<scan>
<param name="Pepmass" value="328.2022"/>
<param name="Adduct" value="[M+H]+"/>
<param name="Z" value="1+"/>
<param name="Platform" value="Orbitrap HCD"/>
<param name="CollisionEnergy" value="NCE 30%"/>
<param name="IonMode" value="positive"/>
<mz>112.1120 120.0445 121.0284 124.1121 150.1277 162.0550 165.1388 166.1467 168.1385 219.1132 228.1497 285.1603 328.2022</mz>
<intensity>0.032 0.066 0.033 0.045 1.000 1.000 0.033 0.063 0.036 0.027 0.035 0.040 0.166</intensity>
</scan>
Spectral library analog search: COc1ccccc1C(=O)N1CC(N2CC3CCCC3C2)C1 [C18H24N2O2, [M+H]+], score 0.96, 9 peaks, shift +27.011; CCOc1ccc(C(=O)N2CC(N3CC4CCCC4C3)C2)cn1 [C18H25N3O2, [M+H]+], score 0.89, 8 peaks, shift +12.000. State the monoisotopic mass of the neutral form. 327.1947. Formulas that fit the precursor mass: C19H25N3O2 (+0.8 ppm), C13H31Cl2N5 (-2.2 ppm), C16H26FN3O3 (-2.7 ppm), C14H26ClN7 (+3.4 ppm), C17H30NO3P (-4.3 ppm); 15 CHNOPSFCl formulas within 5 ppm. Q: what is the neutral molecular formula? C19H25N3O2. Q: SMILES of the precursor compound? CC(=O)Nc1ccc(C(=O)N2CC(N3CC4CCCC4C3)C2)cc1.
